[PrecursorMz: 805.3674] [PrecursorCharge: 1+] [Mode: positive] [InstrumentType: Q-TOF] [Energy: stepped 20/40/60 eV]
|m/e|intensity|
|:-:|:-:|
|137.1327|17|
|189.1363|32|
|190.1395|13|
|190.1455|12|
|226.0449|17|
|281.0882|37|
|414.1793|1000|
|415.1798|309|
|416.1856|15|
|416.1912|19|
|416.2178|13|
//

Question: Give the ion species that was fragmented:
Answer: [2M+Na]+
Question: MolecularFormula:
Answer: C23H25N3O3
Question: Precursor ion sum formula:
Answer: C46H50N6NaO6+
Question: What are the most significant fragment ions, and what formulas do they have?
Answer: 414.1793 C23H25N3NaO3+; 189.1363 C10H18N2Na+
Question: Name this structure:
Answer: N-[2-hydroxy-3-(1,2,3,4-tetrahydroisoquinolin-2-yl)propyl]-6-methoxyquinoline-2-carboxamide
Question: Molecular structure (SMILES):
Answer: COc1ccc2nc(C(=O)NCC(O)CN3CCc4ccccc4C3)ccc2c1
